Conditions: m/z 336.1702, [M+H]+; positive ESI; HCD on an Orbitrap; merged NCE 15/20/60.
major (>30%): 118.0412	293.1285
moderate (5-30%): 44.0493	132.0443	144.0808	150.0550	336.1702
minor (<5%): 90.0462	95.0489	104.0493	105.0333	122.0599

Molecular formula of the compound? C20H21N3O2. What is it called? Tubastatin A. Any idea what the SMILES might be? c12ccccc1n(Cc1ccc(C(=O)NO)cc1)c1c2CN(C)CC1.
